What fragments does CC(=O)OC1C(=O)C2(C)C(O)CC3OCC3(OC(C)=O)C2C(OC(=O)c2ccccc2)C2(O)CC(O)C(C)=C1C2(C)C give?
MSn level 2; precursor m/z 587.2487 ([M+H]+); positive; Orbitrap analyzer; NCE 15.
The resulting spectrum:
- x=327.1595 y=1.00 = C20H23O4+
- x=345.1710 y=0.83 = C20H25O5+
- x=405.1917 y=0.72 = C22H29O7+
- x=309.1489 y=0.49 = C20H21O3+
